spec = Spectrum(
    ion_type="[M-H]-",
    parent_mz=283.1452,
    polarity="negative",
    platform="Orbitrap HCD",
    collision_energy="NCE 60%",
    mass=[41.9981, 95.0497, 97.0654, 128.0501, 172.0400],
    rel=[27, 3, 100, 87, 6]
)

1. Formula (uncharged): C17H20N2O2
2. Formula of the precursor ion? C17H19N2O2-
3. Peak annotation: 128.0501 C9H6N-; 97.0654 C6H9O-; 95.0497 C6H7O-; 41.9981 CNO-
4. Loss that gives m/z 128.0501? C8H13NO2
5. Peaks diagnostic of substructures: 41.9981 = cyanate
6. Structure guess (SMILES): O=C(NCC1(CO)CCCC1)c1ccnc2ccccc12
